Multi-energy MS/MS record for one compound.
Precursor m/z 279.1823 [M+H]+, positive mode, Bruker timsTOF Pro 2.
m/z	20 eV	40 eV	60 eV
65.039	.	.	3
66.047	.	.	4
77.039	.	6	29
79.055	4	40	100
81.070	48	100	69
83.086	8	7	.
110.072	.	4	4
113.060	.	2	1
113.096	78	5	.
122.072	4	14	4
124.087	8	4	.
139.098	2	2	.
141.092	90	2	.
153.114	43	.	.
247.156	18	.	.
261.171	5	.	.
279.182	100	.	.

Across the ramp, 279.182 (C14H23N4O2+) is the base peak at the low end and 79.055 (C6H7+) at the high end.
FORMULA	C14H22N4O2
SMILES	COCCC1(C(=O)NCc2nncn2C2CC2)CCC1
